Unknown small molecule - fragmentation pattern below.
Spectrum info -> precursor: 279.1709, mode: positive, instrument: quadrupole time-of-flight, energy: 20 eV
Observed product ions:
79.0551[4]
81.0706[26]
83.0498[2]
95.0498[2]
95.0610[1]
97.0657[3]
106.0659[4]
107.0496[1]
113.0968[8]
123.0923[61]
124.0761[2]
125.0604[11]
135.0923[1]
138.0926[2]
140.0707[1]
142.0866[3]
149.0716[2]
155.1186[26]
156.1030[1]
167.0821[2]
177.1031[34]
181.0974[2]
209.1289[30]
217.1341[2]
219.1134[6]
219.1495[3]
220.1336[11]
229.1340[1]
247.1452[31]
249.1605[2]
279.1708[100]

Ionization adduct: [M+H]+. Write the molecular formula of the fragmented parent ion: C15H23N2O3+. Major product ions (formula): 247.1452 C14H19N2O2+; 209.1289 C11H17N2O2+; 177.1031 C10H13N2O+; 123.0923 C7H11N2+; 81.0706 C6H9+. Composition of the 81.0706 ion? C6H9+. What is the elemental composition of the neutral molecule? C15H22N2O3. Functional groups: methoxy. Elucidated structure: COCC1(c2noc(C3CC34CCOC4)n2)CCCC1.
